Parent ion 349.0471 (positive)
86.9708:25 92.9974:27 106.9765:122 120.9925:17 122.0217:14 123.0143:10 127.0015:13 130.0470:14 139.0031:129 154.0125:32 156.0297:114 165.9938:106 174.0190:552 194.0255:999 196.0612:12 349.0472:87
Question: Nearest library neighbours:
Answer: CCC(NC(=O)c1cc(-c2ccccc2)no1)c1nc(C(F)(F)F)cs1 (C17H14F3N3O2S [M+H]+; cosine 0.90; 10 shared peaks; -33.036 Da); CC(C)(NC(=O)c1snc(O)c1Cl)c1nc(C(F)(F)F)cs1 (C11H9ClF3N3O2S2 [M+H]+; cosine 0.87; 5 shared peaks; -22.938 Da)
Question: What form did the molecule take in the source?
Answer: [M+H]+
Question: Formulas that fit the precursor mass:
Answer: C16H13FN2O2S2 (-1.2 ppm), C13H11F3N2O4S (+1.9 ppm), C16H8ClF3N4 (+2.5 ppm); 139 CHNOPSFCl formulas within 10 ppm
Question: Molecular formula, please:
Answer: C13H11F3N2O4S
Question: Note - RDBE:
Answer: 8
Question: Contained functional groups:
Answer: carboxylic acid, amide, furan, thiazole, trifluoromethyl
Question: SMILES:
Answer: CCC(NC(=O)c1cc(C(=O)O)co1)c1nc(C(F)(F)F)cs1
Question: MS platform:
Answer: Bruker timsTOF Pro 2
Question: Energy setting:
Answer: 20/40/60 eV combined
Question: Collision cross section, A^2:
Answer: 174.4
